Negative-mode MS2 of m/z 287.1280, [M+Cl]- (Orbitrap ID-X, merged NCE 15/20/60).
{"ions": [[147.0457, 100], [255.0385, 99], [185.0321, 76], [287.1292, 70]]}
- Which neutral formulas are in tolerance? C12H20N4O2 (-0.1 ppm), C7H21ClN8 (+3.3 ppm), C9H21FN4O3 (-4.6 ppm)
- Formula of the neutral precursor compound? C12H20N4O2
- Output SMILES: CC(C#N)(CCCO)N=NC(C)(C#N)CCCO
